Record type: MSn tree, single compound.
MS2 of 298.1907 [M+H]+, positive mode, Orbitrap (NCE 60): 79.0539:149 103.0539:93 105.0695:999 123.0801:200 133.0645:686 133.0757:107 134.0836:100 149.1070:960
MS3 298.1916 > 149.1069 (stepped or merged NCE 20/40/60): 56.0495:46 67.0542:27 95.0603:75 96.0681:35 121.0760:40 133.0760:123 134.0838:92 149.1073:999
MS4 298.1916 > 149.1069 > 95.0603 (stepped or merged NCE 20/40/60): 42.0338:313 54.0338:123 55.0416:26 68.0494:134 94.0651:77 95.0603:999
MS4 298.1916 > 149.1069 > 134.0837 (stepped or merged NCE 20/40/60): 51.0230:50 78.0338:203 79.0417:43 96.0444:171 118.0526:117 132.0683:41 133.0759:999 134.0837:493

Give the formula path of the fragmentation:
C18H24N3O+ -(C9H11NO)-> C9H13N2+ -(C4H6)-> C5H7N2+
C18H24N3O+ -(C9H11NO)-> C9H13N2+ -(CH3)-> C8H10N2+
Q: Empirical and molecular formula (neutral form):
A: C18H23N3O
Q: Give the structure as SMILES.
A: Cc1ccc(C)c(C(=O)NCC2CCCn3cc(C)nc32)c1
